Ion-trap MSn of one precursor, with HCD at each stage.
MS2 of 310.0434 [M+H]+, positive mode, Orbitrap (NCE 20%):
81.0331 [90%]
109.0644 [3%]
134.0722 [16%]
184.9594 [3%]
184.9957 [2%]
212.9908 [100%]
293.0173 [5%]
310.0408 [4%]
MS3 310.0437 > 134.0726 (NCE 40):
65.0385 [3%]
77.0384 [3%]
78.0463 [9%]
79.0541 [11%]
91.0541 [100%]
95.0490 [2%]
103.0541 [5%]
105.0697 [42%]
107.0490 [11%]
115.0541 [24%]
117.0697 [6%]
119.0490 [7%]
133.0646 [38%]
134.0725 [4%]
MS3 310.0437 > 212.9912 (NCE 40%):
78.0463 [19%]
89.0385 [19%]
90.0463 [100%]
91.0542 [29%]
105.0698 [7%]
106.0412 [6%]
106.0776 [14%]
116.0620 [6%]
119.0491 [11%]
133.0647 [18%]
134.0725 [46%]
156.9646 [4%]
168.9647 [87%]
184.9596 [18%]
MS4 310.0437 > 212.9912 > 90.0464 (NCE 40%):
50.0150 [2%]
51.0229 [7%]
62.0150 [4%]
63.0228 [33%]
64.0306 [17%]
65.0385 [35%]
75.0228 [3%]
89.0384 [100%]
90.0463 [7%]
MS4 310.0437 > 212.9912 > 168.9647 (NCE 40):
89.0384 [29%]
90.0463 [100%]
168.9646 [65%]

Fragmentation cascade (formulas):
C14H17BrNO2+ -(C5H7BrNO)-> C9H10O+
C14H17BrNO2+ -(C5H7NO)-> C9H10BrO+ -(C2H4BrO)-> C7H6+
C14H17BrNO2+ -(C5H7NO)-> C9H10BrO+ -(C2H4O)-> C7H6Br+
1. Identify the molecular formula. C14H16BrNO2
2. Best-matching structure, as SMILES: CCOc1ccc(Br)cc1CNCc1ccco1
3. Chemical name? 1-(5-bromo-2-ethoxyphenyl)-N-(furan-2-ylmethyl)methanamine
